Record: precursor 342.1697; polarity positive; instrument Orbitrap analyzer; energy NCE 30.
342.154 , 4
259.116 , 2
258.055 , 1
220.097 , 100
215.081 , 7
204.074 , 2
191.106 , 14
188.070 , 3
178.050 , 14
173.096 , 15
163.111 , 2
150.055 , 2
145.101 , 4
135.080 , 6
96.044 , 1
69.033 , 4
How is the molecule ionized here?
[M+H]+
Possible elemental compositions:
C20H23NO4 (-0.8 ppm), C15H24ClN5O2 (+1.7 ppm), C13H23N7O2S (-2.8 ppm), C17H24FNO5 (-4.2 ppm), C11H22F3N7S (+4.3 ppm); 22 CHNOPSFCl formulas within 5 ppm
Assigned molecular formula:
C20H23NO4
Major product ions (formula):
220.097 C12H14NO3+; 191.106 C12H15O2+; 173.096 C12H13O+
What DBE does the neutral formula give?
10
Which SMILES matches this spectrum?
COC(=O)c1cccc(NC(=O)CCCOc2ccc(C)cc2C)c1
What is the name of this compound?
methyl 3-{[4-(2,4-dimethylphenoxy)butanoyl]amino}benzoate
